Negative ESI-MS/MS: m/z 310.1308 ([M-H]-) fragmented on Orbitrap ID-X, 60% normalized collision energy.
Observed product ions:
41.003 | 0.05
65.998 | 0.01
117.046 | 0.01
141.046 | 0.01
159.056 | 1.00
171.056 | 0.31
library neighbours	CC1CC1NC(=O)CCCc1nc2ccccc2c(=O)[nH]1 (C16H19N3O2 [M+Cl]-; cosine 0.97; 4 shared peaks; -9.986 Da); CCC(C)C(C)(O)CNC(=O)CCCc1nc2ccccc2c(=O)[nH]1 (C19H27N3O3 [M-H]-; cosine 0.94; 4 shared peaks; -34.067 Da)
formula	C16H17N5O2
smiles	Cn1cc(NC(=O)CCCc2nc(=O)c3ccccc3[nH]2)cn1
